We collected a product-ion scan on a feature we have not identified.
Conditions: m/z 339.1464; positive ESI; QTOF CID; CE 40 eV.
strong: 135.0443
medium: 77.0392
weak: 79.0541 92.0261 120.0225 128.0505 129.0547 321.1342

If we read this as [M+H]+, the neutral should be 339.1464 - 1.0073 = 338.1391 Da.
51 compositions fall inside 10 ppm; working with C18H18N4O3 (+3.6 ppm; RDBE 12).
Product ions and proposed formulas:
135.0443 C8H7O2+, loss of C10H12N4O; methylenedioxybenzyl or methoxybenzoyl
77.0392 C6H5+, loss of C12H14N4O3; phenyl
All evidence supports C18H18N4O3 with the connectivity COc1ccccc1C(=O)Nc1cccc(OCCn2cncn2)c1.
